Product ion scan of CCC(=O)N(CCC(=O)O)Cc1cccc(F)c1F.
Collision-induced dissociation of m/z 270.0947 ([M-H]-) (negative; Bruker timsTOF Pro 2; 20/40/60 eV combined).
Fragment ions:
73.009 13
93.015 61
95.031 4
100.020 12
113.022 100
120.026 51
124.034 2
125.041 19
149.029 90
150.072 8
151.055 3
158.060 6
178.067 51
198.074 61
214.069 62
270.092 4
CCS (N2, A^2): 162.0
